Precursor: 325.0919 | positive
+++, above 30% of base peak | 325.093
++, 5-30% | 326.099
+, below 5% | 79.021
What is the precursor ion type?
[M]+
Neutral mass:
325.0919
Formula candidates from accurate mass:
C16H14F3NO3 (-0.4 ppm), C14H19N3O2S2 (+1.8 ppm), C9H14F3N7OS (-2.5 ppm); 34 CHNOPSFCl formulas within 5 ppm
Which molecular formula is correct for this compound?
C14H19N3O2S2
What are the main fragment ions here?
79.021 C2H7OS+
Tentative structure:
Cc1nn(CCNS(=O)(=O)C2CC2)c(C)c1-c1cccs1
Instrument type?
Orbitrap ID-X
CE:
NCE 20%
